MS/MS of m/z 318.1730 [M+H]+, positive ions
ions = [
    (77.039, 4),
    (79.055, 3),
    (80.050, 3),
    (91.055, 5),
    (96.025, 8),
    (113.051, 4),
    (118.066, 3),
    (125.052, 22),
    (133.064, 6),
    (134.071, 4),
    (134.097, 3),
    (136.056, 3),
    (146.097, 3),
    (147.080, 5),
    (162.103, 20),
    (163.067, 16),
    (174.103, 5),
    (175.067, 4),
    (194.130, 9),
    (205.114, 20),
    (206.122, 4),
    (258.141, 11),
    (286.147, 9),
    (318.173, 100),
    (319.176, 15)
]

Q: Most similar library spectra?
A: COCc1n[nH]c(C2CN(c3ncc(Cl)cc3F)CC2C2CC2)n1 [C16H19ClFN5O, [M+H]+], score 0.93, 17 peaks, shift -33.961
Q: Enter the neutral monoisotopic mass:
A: 317.1652
Q: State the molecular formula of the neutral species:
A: C16H20FN5O
Q: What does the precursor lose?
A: CH4O (methanol) to 286.147
Q: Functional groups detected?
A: methoxy; pyridine; pyrrolidine; aryl fluoride
Q: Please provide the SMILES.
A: COCc1n[nH]c(C2CN(c3ncccc3F)CC2C2CC2)n1
Q: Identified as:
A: 2-[(3R,4R)-3-cyclopropyl-4-[3-(methoxymethyl)-1H-1,2,4-triazol-5-yl]pyrrolidin-1-yl]-3-fluoropyridine
Q: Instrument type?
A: Bruker timsTOF Pro 2
Q: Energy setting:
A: 20/40/60 eV combined
Q: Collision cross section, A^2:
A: 173.3
